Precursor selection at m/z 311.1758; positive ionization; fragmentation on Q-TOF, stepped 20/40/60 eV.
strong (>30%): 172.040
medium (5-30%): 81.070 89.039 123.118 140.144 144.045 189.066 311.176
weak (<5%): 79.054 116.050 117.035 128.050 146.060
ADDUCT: [M+H-H2O]+
FORMULA: C19H24N2O3
SMILES: CC1(C)CCCC(O)(CNC(=O)c2c[nH]c(=O)c3ccccc23)C1
